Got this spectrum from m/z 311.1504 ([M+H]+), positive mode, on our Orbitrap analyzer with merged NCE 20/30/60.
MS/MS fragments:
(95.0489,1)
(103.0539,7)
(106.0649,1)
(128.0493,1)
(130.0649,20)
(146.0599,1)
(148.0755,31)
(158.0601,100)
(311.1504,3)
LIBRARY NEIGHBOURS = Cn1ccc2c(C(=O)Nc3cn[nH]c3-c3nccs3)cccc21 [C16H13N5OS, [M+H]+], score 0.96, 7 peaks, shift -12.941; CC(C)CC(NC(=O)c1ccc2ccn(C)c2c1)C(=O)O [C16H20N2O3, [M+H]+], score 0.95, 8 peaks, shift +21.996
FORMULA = C17H18N4O2
GROUPS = amide, benzene ring, indole, piperidine
SMILES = Cn1ccc2c(C(=O)N3CCC(c4ncon4)CC3)cccc21
